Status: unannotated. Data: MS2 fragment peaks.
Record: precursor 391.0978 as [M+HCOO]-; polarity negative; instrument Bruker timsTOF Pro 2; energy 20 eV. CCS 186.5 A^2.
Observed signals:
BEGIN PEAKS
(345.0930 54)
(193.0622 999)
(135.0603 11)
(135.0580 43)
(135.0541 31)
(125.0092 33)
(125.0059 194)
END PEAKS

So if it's [M+HCOO]-, the molecule itself is 391.0978 - 44.9982 = 346.0996 Da.
Of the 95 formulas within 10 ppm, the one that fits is C17H18N2O4S (+2.5 ppm, RDBE 10).
Interpretation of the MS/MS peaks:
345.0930 C17H17N2O4S-, loss of formic acid from the adduct (CH2O2)
193.0622 C9H9N2O3-, loss of C9H10O3S
125.0059 C6H5OS-, loss of C12H14N2O5
Record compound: 3-({[2-(benzenesulfinyl)ethyl]carbamoyl}methoxy)benzamide [C17H18N2O4S] NC(=O)c1cccc(OCC(=O)NCCS(=O)c2ccccc2)c1
